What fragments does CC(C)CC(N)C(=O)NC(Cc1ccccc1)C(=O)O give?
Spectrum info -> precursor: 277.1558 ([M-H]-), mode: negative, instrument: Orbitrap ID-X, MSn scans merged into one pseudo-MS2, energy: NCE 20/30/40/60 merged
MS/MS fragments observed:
abundant: 41.998; 91.055; 103.055; 129.103; 147.045; 164.071; 277.155. less abundant: 72.009; 112.077; 233.165. low abundance: 44.014; 82.066.
